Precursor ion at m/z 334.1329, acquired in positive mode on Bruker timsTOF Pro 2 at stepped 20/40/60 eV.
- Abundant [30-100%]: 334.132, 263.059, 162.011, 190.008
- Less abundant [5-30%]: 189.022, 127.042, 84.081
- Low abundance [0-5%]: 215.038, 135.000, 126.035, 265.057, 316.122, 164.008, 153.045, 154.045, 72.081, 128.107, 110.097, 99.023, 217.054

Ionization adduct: [M+H]+. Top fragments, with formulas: 263.059 C13H12ClN2O2+, 190.008 C10H5ClNO+, 189.022 C10H6ClN2+, 162.011 C9H5ClN+, 127.042 C9H5N+. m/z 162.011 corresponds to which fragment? C9H5ClN+. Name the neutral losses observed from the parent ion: C4H9N (pyrrolidine) to 263.059. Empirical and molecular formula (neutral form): C17H20ClN3O2. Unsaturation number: 9. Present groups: amide, alcohol, tertiary amine, benzene ring, pyridine, pyrrolidine, aryl chloride. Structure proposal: O=C(NC(CO)CN1CCCC1)c1ccnc2cc(Cl)ccc12.
